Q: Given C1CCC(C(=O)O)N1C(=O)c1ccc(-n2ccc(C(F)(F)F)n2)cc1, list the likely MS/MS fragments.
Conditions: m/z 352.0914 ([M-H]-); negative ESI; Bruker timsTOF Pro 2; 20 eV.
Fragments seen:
mz:211.049 int:61, mz:211.088 int:9, mz:252.075 int:5, mz:278.090 int:3, mz:280.070 int:16, mz:306.085 int:11, mz:308.101 int:69, mz:352.091 int:100
